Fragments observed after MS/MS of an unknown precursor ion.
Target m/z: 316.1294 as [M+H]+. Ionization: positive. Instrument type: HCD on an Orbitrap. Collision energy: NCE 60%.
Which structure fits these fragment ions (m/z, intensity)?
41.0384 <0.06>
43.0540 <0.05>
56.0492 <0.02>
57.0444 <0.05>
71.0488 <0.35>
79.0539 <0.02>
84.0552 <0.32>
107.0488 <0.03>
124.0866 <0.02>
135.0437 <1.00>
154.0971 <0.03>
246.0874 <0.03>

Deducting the [M+H]+ adduct from the precursor gives 316.1294 - 1.0073 = 315.1221 Da.
At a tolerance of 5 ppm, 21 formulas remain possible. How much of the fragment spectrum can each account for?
C16H17N3O4 +0.7 ppm, 100%
C9H17N9O2S -1.5 ppm, 100%
C13H18FN3O5 -2.9 ppm, 98%
C11H18ClN7O2 +3.4 ppm, 100%
C10H18N7O3P +4.0 ppm, 100%
Fragment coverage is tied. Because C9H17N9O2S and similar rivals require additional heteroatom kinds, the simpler C16H17N3O4 is chosen (+0.7 ppm; RDBE 10).
Formulas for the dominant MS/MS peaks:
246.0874 C12H12N3O3+, loss of C4H6O
135.0437 C8H7O2+, loss of C8H11N3O2; methylenedioxybenzyl or methoxybenzoyl
84.0552 C3H6N3+, loss of C13H12O4
71.0488 C4H7O+, loss of C12H11N3O3
43.0540 C3H7+, loss of C13H11N3O4
41.0384 C3H5+, loss of C13H13N3O4
Structural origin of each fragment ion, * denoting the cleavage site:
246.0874 *n1cc(NC(=O)Cc2ccc3c(c2)OCO3)cn1
135.0437 *Cc1ccc2c(c1)OCO2
84.0552 *Nc1cnn(*)c1
71.0488 *C1CCOC1
Candidate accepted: C1COCC1n1cc(NC(=O)Cc2ccc3c(c2)OCO3)cn1, C16H17N3O4.
